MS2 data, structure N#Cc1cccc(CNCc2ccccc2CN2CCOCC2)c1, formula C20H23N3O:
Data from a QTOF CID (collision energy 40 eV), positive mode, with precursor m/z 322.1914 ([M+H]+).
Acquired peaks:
**High (30-100%)** 105.070 [C8H9+]
**Mid (5-30%)** 116.050 [C8H6N+]	118.065 [C8H8N+]	190.124 [C12H16NO+]	206.097 [C15H12N+]
**Low (0-5%)** 235.123 [C16H15N2+]
Collision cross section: 175.7
